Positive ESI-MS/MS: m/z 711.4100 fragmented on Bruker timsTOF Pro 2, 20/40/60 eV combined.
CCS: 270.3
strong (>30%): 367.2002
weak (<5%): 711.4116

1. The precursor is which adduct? [2M+Na]+
2. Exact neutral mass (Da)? 344.2100
3. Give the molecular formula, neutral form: C20H28N2O3
4. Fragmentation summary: 367.2002 C20H28N2NaO3+
5. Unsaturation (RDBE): 8
